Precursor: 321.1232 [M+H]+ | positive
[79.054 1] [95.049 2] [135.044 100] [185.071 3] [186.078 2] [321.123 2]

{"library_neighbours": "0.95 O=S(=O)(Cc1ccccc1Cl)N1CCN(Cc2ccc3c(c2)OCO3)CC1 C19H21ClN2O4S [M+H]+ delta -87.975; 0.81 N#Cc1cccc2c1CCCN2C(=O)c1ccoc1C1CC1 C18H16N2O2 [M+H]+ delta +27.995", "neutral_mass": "320.1161", "formula": "C19H16N2O3", "diagnostic_ions": "135.044 = methylenedioxybenzyl or methoxybenzoyl", "class": "Isoquinolines and derivatives / Isoquinolones and derivatives", "smiles": "COc1ccccc1C(=O)N1CCn2c1cc1ccccc1c2=O", "instrument": "Orbitrap ID-X", "collision_energy": "NCE 45"}
